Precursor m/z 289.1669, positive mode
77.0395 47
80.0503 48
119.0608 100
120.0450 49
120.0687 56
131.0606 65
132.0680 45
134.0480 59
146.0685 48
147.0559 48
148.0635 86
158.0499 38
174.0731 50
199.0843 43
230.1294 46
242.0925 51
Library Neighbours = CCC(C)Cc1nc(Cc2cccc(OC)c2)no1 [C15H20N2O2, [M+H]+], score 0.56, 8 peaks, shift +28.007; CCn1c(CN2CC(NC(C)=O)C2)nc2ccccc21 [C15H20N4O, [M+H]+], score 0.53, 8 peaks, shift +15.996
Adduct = [M+H]+
Formula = C15H20N4O2
Precursor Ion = C15H21N4O2+
Diagnostic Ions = 77.0395 = phenyl
Smiles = COc1ccccc1-n1nc(C(C)(C)C)cc1NC(N)=O
Instrument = Bruker timsTOF Pro 2
Collision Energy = 60 eV
